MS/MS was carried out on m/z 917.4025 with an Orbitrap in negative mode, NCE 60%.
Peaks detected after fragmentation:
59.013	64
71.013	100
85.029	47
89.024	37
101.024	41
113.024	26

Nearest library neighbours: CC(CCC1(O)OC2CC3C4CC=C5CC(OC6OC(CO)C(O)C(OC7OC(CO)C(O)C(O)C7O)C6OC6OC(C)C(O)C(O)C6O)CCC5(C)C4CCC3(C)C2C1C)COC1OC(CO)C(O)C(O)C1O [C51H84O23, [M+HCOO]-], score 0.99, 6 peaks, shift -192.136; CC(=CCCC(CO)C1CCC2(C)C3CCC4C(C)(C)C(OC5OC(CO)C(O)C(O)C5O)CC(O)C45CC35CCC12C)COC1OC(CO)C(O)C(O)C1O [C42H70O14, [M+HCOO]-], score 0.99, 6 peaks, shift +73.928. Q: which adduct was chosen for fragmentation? [M+HCOO]-. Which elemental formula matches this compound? C42H64O19. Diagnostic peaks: 113.024 = hexuronic-acid or hexose ring fragment, 59.013 = acetate or sugar cross-ring ion. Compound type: Steroid lactones. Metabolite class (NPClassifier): Terpenoids; Steroids; Cardenolides. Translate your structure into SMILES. COC1C(O)C(OC2CCC3(C=O)C(CCC4C3CCC3(C)C(C5=CC(=O)OC5)CCC43O)C2)OC(C)C1OC1OC(COC2OC(CO)C(O)C(O)C2O)C(O)C(O)C1O. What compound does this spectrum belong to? Thevetin A. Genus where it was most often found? Thevetia.
